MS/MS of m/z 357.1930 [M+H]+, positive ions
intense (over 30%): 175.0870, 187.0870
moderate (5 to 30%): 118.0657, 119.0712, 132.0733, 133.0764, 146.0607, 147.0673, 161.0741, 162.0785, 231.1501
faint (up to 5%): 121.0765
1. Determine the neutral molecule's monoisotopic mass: 356.1848
2. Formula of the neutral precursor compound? C19H24N4O3
3. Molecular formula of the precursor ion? C19H25N4O3+
4. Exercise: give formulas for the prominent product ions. 231.1501 C14H19N2O+, 187.0870 C11H11N2O+, 175.0870 C10H11N2O+, 162.0785 C9H10N2O+, 146.0607 C9H8NO+, 133.0764 C8H9N2+, 121.0765 C7H9N2+, 118.0657 C8H8N+
5. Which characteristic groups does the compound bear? amide, lactam, aniline nitrogen, benzene ring
6. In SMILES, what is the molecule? CCCCC(Nc1ccc2c(c1)NC(=O)CC2)C(=O)Nc1cc(C)on1
7. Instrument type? Bruker timsTOF Pro 2
8. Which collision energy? 60 eV
9. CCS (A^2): 193.8
